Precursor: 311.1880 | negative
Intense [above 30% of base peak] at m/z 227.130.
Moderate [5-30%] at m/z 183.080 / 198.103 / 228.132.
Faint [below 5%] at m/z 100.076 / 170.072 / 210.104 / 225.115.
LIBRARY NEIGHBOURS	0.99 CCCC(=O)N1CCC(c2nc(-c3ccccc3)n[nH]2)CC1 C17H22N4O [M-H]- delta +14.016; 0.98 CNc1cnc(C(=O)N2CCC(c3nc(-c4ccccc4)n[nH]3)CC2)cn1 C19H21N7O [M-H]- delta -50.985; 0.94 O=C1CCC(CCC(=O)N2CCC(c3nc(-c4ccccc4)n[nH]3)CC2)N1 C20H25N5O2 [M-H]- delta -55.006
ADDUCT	[M-H]-
NEUTRAL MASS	312.1950
FORMULA	C18H24N4O
FRAGMENTS	227.130 C13H15N4-, 225.115 C13H13N4-, 210.104 C13H12N3-, 198.103 C12H12N3-
SMILES	CCCCC(=O)N1CCC(c2nc(-c3ccccc3)n[nH]2)CC1
INSTRUMENT	Bruker timsTOF Pro 2
COLLISION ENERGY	40 eV
CCS	187.3
